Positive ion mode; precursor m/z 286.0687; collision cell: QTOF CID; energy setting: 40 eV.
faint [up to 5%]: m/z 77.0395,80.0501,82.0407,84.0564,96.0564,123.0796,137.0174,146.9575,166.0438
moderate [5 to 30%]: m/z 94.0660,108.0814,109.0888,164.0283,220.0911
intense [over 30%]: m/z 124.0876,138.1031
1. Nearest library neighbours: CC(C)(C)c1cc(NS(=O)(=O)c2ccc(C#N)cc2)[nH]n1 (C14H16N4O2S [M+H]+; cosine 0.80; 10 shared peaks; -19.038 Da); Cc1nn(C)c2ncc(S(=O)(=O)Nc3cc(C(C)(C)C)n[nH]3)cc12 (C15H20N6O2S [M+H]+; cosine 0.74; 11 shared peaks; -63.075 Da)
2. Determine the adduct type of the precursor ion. [M+H]+
3. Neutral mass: 285.0606
4. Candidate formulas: C8H8FN7O4 (-2.7 ppm), C9H20NO3PS2 (-2.8 ppm), C11H15N3O2S2 (+3.0 ppm), C10H12ClN5O3 (-5.1 ppm); 40 CHNOPSFCl formulas within 10 ppm
5. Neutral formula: C11H15N3O2S2
6. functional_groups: sulfonamide; thiophene; pyrazole
7. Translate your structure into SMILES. CC(C)(C)c1cc(NS(=O)(=O)c2cccs2)[nH]n1
8. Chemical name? N-(3-tert-butyl-1H-pyrazol-5-yl)thiophene-2-sulfonamide
